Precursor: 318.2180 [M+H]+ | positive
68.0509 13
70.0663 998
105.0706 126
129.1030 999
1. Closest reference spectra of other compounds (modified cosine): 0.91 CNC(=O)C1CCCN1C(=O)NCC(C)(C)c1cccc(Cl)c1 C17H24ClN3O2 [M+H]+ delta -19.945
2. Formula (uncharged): C18H27N3O2
3. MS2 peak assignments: 129.1030 C6H13N2O+, 105.0706 C8H9+, 70.0663 C4H8N+
4. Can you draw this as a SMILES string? CCC(Cc1ccc(C)cc1)NC(=O)N1CCCC1C(=O)NC
5. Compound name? N2-methyl-N1-[1-(4-methylphenyl)butan-2-yl]pyrrolidine-1,2-dicarboxamide
6. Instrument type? Bruker timsTOF Pro 2
7. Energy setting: 40 eV
8. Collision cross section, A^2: 177.7
